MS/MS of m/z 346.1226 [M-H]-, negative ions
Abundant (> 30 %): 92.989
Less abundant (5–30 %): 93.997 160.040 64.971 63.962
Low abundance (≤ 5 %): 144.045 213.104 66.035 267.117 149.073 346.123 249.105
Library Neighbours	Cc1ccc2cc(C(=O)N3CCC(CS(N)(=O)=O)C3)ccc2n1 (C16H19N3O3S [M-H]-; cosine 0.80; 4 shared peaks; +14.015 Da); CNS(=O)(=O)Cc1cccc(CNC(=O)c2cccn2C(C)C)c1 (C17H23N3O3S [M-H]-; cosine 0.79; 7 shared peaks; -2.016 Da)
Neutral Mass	347.1304
Formula	C17H21N3O3S
Fragments	213.104 C13H13N2O-, 93.997 CH4NO2S-, 92.989 CH3NO2S-, 64.971 HO2S-, 63.962 O2S-
Smiles	CNS(=O)(=O)Cc1cccc(CNC(=O)c2cccn2C2CC2)c1
Name	1-cyclopropyl-N-({3-[(methylsulfamoyl)methyl]phenyl}methyl)-1H-pyrrole-2-carboxamide
Instrument	Bruker timsTOF Pro 2
Collision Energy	40 eV
Ccs	177.2
